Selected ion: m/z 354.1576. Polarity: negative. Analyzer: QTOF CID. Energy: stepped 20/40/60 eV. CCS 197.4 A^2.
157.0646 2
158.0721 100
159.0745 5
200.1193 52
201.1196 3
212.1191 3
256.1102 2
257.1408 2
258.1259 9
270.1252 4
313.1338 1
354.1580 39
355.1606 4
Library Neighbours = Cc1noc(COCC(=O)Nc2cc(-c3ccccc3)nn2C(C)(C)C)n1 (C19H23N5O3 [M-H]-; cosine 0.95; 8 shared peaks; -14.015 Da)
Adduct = [M-H]-
Neutral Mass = 355.1644
Candidate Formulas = C18H21N5O3 (+1.2 ppm), C12H27Cl2N7O (-1.5 ppm), C17H25NO7 (+5.0 ppm); 47 CHNOPSFCl formulas within 10 ppm
Formula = C18H21N5O3
Precursor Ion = C18H20N5O3-
Groups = amide, benzene ring, pyrazole
Smiles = C(OCc1nc(C)no1)C(=O)Nc1cc(-c2ccccc2)nn1C(C)C
Name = 2-[(3-methyl-1,2,4-oxadiazol-5-yl)methoxy]-N-[3-phenyl-1-(propan-2-yl)-1H-pyrazol-5-yl]acetamide
